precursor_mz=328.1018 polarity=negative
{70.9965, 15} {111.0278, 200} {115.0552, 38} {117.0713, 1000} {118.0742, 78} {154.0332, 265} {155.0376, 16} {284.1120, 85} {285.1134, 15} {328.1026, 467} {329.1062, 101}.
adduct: [M-H]-
neutral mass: 329.1086
formula: C18H19NO3S
fragments: 284.1120 C17H18NOS-; 154.0332 C7H8NOS-; 117.0713 C9H9-; 115.0552 C9H7-; 111.0278 C6H7S-
groups: carboxylic acid; amide; benzene ring; pyrrolidine; thiophene
smiles: c1(C)cc(C(=O)N2CC(C(=O)O)C(c3ccccc3)C2)sc1C
instrument: Bruker timsTOF Pro 2
collision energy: 20/40/60 eV combined
ccs: 187.7
